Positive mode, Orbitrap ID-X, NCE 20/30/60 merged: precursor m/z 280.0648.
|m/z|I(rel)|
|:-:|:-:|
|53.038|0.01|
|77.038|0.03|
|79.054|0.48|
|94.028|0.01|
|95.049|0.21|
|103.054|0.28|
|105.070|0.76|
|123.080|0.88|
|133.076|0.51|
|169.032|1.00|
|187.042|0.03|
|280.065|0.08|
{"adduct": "[M+H]+", "formula": "C13H13NO4S", "diagnostic_ions": "77.038 = phenyl", "groups": "amide, sulfonamide, benzene ring, furan", "smiles": "o1cccc1C(=O)NS(=O)(=O)c1ccc(C)c(C)c1"}
